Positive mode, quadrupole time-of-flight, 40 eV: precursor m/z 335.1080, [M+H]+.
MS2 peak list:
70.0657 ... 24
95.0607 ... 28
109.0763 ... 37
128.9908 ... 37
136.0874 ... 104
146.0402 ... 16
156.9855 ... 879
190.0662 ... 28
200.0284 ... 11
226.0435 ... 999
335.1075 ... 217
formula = C16H16ClFN4O
smiles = Cc1nccc(N2CCN(C(=O)c3cccc(F)c3Cl)CC2)n1
